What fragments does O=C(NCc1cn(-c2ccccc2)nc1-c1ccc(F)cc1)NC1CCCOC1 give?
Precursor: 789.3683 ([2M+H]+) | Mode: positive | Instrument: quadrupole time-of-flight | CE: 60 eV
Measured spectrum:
# LARGE
239.0983
# MEDIUM
251.0985 294.1038
# SMALL
132.0813 395.1882
